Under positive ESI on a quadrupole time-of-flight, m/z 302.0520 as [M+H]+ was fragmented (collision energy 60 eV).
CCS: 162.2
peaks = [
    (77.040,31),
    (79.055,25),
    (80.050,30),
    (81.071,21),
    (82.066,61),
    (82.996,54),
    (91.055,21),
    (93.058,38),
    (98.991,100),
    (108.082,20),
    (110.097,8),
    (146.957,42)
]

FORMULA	C12H15NO4S2
SMILES	O=C(O)C1CC12CCN(S(=O)(=O)c1cccs1)CC2
